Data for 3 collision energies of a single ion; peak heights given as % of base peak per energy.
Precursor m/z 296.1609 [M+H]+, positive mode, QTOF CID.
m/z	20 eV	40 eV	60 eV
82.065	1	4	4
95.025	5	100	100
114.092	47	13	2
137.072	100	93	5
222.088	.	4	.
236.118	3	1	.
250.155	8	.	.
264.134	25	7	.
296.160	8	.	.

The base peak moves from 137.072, C7H9N2O+, at the lowest energy to 95.025, C4H3N2O+, at the highest.
Fragments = 264.134 C13H18N3O3+; 137.072 C7H9N2O+; 114.092 C6H12NO+; 95.025 C4H3N2O+
Formula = C14H21N3O4
Smiles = CCCn1cc(C(=O)N2CCCC2(COC)C(=O)O)cn1
